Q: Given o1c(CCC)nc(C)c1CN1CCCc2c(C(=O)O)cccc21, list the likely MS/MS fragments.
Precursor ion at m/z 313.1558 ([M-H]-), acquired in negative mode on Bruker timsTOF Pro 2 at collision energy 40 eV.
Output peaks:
        mz  abundance
  131.0739       1.00
  132.0814       0.36
  130.0661       0.26
  128.0505       0.10
  136.0762       0.02
